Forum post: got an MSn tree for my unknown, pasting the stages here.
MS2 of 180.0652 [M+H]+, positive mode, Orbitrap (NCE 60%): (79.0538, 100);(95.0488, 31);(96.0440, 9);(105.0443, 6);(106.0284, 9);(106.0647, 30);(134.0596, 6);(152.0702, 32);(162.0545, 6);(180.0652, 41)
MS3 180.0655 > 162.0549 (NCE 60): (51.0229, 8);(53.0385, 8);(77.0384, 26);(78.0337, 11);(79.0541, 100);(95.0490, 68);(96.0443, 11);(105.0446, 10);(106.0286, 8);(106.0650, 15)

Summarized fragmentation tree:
C9H10NO3+ -(H2O)-> C9H8NO2+
{"formula": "C9H9NO3", "name": "2-hydroxy-6,7-dihydro-5H-cyclopenta[b]pyridine-3-carboxylic acid", "smiles": "O=C(O)c1cc2c([nH]c1=O)CCC2"}
